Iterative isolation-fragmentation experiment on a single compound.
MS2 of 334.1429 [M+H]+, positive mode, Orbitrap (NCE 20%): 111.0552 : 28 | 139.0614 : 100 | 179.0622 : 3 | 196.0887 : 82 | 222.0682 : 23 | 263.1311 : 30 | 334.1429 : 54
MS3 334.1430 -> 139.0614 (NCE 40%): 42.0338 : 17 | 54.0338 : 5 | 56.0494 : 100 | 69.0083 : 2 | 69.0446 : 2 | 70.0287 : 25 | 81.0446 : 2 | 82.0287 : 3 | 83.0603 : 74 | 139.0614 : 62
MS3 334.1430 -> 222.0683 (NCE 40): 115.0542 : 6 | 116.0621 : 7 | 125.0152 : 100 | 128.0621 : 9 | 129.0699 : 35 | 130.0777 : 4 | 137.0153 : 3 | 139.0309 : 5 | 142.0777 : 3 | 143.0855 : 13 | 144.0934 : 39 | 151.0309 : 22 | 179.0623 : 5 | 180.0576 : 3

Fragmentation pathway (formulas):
C16H21ClN5O+ -(C11H14ClN)-> C5H7N4O+
C16H21ClN5O+ -(C4H8N4)-> C12H13ClNO+
Question: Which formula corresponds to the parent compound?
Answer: C16H20ClN5O
Question: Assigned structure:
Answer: Cc1c(NC(=O)N2CCC(c3ccc(Cl)cc3)CC2)nnn1C
